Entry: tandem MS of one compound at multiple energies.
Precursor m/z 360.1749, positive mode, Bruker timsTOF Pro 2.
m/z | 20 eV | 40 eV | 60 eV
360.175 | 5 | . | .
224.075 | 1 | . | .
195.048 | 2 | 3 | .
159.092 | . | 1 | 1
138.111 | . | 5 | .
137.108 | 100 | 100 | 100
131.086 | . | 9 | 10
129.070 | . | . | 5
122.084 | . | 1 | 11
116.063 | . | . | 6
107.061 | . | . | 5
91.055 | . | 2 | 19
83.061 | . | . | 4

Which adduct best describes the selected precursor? [M+H]+
Based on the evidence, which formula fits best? C19H25N3O2S
Give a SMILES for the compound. Cn1ccnc1C1N(S(=O)(=O)c2ccc3c(c2)CCCC3)CC1(C)C
